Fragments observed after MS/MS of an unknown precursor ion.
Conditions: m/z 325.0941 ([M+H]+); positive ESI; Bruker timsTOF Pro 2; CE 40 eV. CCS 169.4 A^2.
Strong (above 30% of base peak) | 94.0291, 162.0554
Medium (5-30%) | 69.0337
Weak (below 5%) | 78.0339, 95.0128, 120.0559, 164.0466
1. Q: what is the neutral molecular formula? C16H12N4O4
2. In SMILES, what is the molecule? Cc1oc(-c2ccco2)nc1Cn1c(-c2ccccn2)noc1=O
